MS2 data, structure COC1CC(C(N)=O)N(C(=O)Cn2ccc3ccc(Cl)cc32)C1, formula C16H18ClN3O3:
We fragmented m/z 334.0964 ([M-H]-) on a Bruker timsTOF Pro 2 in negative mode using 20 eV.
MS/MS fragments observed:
> 30 %: 190.0065 [C10H5ClNO-] / 302.0713 [C15H13ClN3O2-] / 334.0970 [C16H17ClN3O3-] | 5–30 %: 150.0111 [C8H5ClN-] / 169.0613 [C7H9N2O3-] / 207.0332 [C10H8ClN2O-] / 259.0643 [C14H12ClN2O-] / 291.0909 [C15H16ClN2O2-] / 316.0869 [C16H15ClN3O2-] | ≤ 5 %: 111.0563 [C5H7N2O-] / 143.0827 [C6H11N2O2-]
CCS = 190.9
